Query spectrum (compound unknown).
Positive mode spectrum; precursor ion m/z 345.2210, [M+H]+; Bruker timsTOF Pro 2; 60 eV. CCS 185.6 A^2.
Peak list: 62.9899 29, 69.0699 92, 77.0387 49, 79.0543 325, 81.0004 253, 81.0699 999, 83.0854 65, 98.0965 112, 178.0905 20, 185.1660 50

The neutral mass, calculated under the [M+H]+ assumption, is 345.2210 - 1.0073 = 344.2137 Da.
Accurate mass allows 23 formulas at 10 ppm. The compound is C17H32N2O3S (+1.0 ppm, 3 rings plus double bonds).
Breaking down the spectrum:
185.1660 C10H21N2O+, loss of C7H12O2S
98.0965 C6H12N+, loss of C11H21NO3S
83.0854 C6H11+, loss of C11H22N2O3S
81.0699 C6H9+, loss of C11H24N2O3S
81.0004 CH5O2S+, loss of C16H28N2O
79.0543 C6H7+, loss of C11H26N2O3S
77.0387 C6H5+, loss of C11H28N2O3S
69.0699 C5H9+, loss of C12H24N2O3S
Substructures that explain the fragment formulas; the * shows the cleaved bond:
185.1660 *NC(=O)NCC1CCCC(C)(C)C1
98.0965 *NC1CCCC(*)C1
81.0699 *C1CCCC(*)C1
81.0004 *S(C)(=O)=O
What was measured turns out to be CC1(C)CCCC(CNC(=O)NC2CCCC(S(C)(=O)=O)C2)C1, i.e. C17H32N2O3S.
